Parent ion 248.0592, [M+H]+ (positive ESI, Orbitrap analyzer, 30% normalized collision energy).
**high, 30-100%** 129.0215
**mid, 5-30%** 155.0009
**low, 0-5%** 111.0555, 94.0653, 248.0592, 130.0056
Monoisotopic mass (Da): 247.0512
What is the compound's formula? C12H10ClN3O
Key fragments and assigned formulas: 155.0009 C6H4ClN2O+, 129.0215 C5H6ClN2+
Compound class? Organoheterocyclic compounds > Pyridines and derivatives > Halopyridines
Tentative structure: O=C(Nc1ccccc1)Nc1ccnc(Cl)c1
Assigned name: Forchlorfenuron
